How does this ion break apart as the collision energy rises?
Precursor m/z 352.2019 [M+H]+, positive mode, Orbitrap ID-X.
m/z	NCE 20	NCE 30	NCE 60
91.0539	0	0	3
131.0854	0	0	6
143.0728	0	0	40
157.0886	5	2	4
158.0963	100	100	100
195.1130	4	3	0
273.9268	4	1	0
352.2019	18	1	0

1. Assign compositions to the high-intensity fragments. 158.0963 C11H12N+, 143.0728 C10H9N+
2. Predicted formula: C21H25N3O2
3. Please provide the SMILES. Cc1cccc2c(CCN3C(=O)C4CC5CCCCC5N4C3=O)c[nH]c12
